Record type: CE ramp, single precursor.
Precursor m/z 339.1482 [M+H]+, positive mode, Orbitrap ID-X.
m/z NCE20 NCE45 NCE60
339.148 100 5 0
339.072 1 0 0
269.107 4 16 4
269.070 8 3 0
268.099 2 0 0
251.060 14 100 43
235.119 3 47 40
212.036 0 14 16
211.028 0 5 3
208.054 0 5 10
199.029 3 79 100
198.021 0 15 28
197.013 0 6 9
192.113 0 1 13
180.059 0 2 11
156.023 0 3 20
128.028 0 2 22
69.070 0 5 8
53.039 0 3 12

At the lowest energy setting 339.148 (C15H23N4O3S+) is the base peak; at the highest, 199.029 (C6H7N4O2S+) is.
What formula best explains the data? C15H22N4O3S
2D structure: CC(=O)C(C)Sc1nc2c(c(=O)[nH]c(=O)n2C)n1CCC(C)C
